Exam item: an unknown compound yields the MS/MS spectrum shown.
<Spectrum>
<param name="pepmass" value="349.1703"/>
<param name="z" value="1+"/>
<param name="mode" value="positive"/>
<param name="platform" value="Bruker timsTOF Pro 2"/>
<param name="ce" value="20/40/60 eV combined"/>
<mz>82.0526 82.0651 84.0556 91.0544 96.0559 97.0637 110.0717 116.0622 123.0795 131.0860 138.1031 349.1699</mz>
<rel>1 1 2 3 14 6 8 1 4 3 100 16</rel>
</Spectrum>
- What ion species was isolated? [M+H]+
- What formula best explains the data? C17H24N4O2S
- Substructures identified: sulfonamide; benzene ring
- Structure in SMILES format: Cc1nnc(C(NS(=O)(=O)c2ccc3c(c2)CCCC3)C(C)C)[nH]1
